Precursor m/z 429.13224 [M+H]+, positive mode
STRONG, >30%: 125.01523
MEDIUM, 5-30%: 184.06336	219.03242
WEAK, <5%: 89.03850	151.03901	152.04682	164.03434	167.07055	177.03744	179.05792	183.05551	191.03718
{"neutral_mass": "428.1251", "candidate_formulas": "C21H21ClN4O4 (-0.4 ppm), C14H28F3O7PS (+1.0 ppm), C13H27F2O11P (-2.2 ppm), C14H27ClF2O10 (-2.6 ppm), C17H28ClF2N2O2PS (-3.8 ppm); 125 CHNOPSFCl formulas within 5 ppm", "formula": "C21H21ClN4O4", "diagnostic_ions": "125.01523 = chlorobenzyl", "groups": "amide; methoxy; benzene ring; pyrazole; aryl chloride", "smiles": "COc1ccc(C=NNC(=O)c2ccn(Cc3ccc(Cl)cc3)n2)c(OC)c1OC", "instrument": "Orbitrap ID-X", "collision_energy": "NCE 60"}
